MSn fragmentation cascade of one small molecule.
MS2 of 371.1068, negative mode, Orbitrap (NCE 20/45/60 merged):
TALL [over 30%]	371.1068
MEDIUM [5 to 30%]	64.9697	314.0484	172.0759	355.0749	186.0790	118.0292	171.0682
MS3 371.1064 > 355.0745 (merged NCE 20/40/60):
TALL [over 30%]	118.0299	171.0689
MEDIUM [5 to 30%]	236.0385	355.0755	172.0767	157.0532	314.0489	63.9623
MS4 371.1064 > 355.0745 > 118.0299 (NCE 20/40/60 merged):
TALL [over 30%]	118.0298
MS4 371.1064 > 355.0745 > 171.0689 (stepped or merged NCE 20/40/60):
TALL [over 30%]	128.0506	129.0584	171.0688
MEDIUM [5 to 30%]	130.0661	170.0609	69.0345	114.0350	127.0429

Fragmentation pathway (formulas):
C19H19N2O4S- -(CH4)-> C18H15N2O4S- -(C11H11NO3S)-> C7H4NO-
Which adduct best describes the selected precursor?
[M-H]-
Molecular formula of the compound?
C19H20N2O4S
Library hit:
4-(3,5-DIMETHYL-1,2-OXAZOL-4-YL)-N-[(4-METHOXYPHENYL)METHYL]BENZENE-1-SULFONAMIDE
SMILES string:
c1cc(S(=O)(=O)NCc2ccc(OC)cc2)ccc1-c1c(C)noc1C
